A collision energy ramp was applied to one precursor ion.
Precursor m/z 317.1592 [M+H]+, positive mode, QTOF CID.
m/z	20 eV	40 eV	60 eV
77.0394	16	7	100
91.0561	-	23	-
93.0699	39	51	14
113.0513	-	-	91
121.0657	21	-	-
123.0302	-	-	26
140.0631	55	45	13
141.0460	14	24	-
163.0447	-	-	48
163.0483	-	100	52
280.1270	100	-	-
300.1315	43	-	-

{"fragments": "300.1315 C14H17F3N3O+; 280.1270 C14H16F2N3O+; 163.0483 C6H6F3N2+; 121.0657 C8H9O+; 113.0513 C5H6FN2+; 93.0699 C7H9+", "formula": "C14H19F3N4O", "smiles": "Cn1ncc(C(F)(F)F)c1CNC(=O)C1CC2CC(N)C2C1"}
